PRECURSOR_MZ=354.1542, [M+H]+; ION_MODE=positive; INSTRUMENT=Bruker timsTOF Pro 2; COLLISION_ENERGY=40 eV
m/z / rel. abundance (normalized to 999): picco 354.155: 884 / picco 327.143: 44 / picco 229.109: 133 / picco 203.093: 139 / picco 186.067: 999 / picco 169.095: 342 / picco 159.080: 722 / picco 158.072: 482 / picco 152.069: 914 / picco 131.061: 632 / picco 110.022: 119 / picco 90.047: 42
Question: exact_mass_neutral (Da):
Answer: 353.1463
Question: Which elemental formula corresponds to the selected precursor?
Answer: C16H19F3N5O+
Question: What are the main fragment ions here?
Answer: 229.109 C12H13N4O+, 203.093 C10H11N4O+, 186.067 C10H8N3O+, 169.095 C6H12F3N2+, 159.080 C11H11O+, 152.069 C6H9F3N+, 110.022 C3H3F3N+
Question: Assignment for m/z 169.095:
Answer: C6H12F3N2+
Question: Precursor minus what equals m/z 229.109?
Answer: C4H6F3N
Question: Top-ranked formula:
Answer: C16H18F3N5O
Question: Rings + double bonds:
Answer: 9
Question: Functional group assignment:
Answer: amide; tertiary amine; benzene ring; pyrrolidine; trifluoromethyl
Question: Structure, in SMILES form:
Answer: O=C(Cc1ccc(-n2cnnc2)cc1)NC1CCN(CC(F)(F)F)C1
